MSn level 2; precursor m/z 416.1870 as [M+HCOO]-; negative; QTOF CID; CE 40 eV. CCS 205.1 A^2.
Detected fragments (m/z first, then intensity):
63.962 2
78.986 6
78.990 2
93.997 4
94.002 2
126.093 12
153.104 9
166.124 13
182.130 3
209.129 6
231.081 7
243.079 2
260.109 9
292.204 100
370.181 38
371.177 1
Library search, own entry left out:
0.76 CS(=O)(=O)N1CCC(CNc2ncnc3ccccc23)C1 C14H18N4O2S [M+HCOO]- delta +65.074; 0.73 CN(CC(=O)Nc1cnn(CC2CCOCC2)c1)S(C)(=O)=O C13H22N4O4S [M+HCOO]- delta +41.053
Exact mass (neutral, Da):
371.1879
Top-ranked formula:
C17H29N3O4S
Interpreted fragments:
370.181 C17H28N3O4S-, 292.204 C16H26N3O2-, 166.124 C10H16NO-
What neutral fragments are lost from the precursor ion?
CH2O2 (formic acid from the adduct) to 370.181
Which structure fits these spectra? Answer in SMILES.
CS(=O)(=O)N1CCC(CNC(=O)C2CN(C(=O)C3CCCCC3)C2)C1
